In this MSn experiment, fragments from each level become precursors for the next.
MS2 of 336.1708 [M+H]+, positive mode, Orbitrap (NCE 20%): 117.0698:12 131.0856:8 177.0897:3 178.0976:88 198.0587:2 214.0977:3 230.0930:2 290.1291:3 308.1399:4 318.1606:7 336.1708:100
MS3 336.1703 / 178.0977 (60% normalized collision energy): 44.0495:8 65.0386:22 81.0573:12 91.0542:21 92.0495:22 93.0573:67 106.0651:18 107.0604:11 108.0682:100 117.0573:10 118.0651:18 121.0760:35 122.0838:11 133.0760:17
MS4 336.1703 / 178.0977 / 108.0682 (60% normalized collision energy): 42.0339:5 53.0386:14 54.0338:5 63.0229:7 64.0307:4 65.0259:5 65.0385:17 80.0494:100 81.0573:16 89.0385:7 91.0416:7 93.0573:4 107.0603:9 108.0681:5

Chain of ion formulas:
C20H22N3O2+, minus C11H10O gives C9H12N3O+, minus C3H4NO gives C6H8N2+
Formula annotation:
C20H21N3O2
Predicted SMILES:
O=C1NCCN1c1cccc(NC(=O)C2(c3ccccc3)CCC2)c1
